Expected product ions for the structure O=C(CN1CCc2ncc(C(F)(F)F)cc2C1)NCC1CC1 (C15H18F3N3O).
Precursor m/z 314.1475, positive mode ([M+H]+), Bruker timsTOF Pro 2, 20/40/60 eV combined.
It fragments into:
117.0573 → 4
160.0374 → 2
174.0536 → 3
186.0533 → 10
188.0686 → 9
215.0794 → 100
314.1477 → 28
